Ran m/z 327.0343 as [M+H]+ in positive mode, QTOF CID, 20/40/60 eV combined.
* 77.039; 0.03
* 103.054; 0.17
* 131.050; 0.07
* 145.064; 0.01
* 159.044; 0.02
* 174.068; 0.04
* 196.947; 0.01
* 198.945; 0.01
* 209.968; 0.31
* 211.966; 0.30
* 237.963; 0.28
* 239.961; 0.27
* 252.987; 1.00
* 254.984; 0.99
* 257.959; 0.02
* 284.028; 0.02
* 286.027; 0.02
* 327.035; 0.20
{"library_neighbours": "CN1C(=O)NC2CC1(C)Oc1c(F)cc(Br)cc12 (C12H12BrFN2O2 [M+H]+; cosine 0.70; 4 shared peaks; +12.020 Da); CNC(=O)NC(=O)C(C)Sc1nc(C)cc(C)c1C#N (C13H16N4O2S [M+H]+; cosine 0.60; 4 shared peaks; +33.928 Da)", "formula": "C13H15BrN2O3", "fragments": "252.987 C11H10BrO2+; 237.963 C10H7BrO2+; 209.968 C9H7BrO+; 174.068 C11H10O2+", "name": "4-bromo-6-methoxy-9,10-dimethyl-8-oxa-10,12-diazatricyclo[7.3.1.0,2,7]trideca-2(7),3,5-trien-11-one", "smiles": "COc1cc(Br)cc2c1OC1(C)CC2NC(=O)N1C"}
